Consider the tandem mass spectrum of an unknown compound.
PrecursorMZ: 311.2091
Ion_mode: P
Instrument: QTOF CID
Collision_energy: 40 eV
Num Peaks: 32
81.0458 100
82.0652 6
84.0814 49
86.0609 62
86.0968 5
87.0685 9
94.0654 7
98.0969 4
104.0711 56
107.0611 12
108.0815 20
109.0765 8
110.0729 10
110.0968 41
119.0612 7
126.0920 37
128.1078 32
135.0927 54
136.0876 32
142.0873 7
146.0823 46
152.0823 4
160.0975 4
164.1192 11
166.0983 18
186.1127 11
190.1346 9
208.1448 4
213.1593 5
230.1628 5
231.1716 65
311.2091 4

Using [M+H]+, the arithmetic 311.2091 - 1.0073 gives 310.2018 Da for M.
Neutral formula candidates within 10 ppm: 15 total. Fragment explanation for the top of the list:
C13H23FN8 -3.7 ppm, 64%
C15H26N4O3 +4.3 ppm, 100%
C20H26N2O -8.7 ppm, 70%
The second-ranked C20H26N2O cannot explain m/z 104.0711, whereas C15H26N4O3 assigns it as C4H10NO2+.
Most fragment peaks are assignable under C15H26N4O3, so it is kept (+4.3 ppm, RDBE 5).
With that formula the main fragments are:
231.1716 C11H23N2O3+, loss of C4H4N2
146.0823 C6H12NO3+, loss of C9H15N3
135.0927 C8H11N2+, loss of C7H16N2O3
104.0711 C4H10NO2+, loss of C11H17N3O
86.0609 C4H8NO+, loss of C11H19N3O2
84.0814 C5H10N+, loss of C10H17N3O3
81.0458 C4H5N2+, loss of C11H22N2O3
Solution: 2-({6,6-dimethyl-4-[(1H-pyrazol-3-yl)methyl]morpholin-2-yl}methoxy)-N,N-dimethylacetamide (C15H26N4O3), SMILES C1N(Cc2cc[nH]n2)CC(COCC(=O)N(C)C)OC1(C)C.
